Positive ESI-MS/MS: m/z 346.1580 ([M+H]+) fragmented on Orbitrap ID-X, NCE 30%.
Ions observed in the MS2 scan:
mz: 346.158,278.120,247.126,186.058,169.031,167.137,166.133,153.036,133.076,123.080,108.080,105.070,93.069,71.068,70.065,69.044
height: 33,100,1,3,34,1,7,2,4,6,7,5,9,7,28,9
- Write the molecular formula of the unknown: C18H23N3O2S
- Inferred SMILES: Cc1ccc(S(=O)(=O)N2C3CCC2CC(n2ccnc2)C3)c(C)c1
